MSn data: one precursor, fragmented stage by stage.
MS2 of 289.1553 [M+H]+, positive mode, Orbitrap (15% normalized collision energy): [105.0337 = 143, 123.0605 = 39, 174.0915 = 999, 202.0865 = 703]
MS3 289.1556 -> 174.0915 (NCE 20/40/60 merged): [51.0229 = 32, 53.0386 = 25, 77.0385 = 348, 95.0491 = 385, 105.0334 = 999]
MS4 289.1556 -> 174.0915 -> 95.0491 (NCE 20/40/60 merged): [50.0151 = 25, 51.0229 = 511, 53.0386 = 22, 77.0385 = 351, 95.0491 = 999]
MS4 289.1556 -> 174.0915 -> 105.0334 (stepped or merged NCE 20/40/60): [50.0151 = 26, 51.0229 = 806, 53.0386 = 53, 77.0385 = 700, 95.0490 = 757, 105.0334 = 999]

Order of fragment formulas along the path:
C16H21N2O3+ -(C5H9NO2)-> C11H12NO+ -(C5H5N)-> C6H7O+
C16H21N2O3+ -(C5H9NO2)-> C11H12NO+ -(C4H7N)-> C7H5O+
Proposed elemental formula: C16H20N2O3. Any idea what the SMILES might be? O=C(C1CCCN1C(=O)c1ccccc1)N1CCOCC1.
